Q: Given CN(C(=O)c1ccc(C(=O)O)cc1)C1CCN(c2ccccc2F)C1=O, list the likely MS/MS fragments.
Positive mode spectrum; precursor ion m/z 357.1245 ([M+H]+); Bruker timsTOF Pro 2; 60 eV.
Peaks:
**strong, over 30%** 65.039 121.029 149.024
**medium, 5 to 30%** 75.023 77.038 93.034 103.018 124.056 149.036
CCS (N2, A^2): 184.6
